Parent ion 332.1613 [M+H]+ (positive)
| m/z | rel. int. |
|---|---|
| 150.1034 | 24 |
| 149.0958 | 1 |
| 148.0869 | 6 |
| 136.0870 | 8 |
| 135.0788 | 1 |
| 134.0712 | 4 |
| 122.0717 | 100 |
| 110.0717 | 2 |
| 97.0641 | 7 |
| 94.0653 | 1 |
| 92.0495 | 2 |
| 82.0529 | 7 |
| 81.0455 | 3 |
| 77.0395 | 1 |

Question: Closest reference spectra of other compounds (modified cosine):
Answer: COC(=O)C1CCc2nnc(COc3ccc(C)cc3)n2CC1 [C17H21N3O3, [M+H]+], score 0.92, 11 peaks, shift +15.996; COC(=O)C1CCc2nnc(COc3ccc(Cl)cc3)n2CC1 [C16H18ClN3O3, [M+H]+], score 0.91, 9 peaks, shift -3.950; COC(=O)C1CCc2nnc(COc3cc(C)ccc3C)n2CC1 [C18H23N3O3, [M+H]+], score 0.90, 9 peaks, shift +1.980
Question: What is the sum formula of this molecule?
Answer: C17H21N3O4
Question: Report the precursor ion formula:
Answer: C17H22N3O4+
Question: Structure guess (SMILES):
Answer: COC(=O)C1CCc2nnc(COc3ccc(OC)cc3)n2CC1
Question: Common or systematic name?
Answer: methyl 3-[(4-methoxyphenoxy)methyl]-5H,6H,7H,8H,9H-[1,2,4]triazolo[4,3-a]azepine-7-carboxylate
Question: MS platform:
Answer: Bruker timsTOF Pro 2
Question: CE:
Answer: 60 eV
Question: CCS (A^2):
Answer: 181.7
